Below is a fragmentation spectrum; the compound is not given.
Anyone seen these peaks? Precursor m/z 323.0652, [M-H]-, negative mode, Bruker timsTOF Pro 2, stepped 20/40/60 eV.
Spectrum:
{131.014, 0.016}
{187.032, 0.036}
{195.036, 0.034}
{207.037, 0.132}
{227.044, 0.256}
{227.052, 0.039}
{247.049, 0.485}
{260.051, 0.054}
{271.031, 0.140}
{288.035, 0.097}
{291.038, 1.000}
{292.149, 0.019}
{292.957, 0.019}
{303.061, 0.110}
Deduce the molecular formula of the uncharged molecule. C15H11F3N2O3
Propose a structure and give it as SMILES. COC(=O)C(NC(=O)c1cncc(F)c1)c1ccc(F)cc1F
